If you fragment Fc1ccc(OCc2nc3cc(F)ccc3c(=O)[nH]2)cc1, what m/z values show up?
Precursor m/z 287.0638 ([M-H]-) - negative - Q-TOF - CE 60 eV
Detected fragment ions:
111.025 39
114.022 16
120.024 8
148.043 14
148.046 12
175.031 100
176.040 63
